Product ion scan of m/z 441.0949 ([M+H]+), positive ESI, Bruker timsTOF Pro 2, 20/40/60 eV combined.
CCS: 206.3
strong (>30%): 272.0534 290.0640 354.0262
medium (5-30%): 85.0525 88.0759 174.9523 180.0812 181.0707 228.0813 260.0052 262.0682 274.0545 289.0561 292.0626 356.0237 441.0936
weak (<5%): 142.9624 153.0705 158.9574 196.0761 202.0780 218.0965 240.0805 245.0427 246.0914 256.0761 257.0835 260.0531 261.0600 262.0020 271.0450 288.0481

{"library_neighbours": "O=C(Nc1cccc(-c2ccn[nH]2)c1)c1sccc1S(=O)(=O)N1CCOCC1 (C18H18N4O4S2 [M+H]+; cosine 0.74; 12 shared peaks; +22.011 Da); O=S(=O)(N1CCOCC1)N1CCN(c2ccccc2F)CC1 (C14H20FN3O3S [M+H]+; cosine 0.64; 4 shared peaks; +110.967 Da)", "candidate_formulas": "C16H22FO11P (-1.7 ppm), C22H20N2O4S2 (+2.7 ppm), C17H13ClN10O3 (+3.5 ppm), C23H17FO8 (-7.1 ppm), C12H13F5N10OS (-8.7 ppm); 336 CHNOPSFCl formulas within 10 ppm", "formula": "C22H20N2O4S2", "fragments": "354.0262 C18H12NO3S2+; 290.0640 C18H12NOS+; 272.0534 C18H10NS+", "neutral_losses": "C4H9NO (morpholine) to 354.0262", "groups": "amide, sulfonamide, benzene ring, morpholine, thiophene", "smiles": "c1csc(C(=O)Nc2ccc3c(c2)Cc2ccccc2-3)c1S(=O)(=O)N1CCOCC1"}
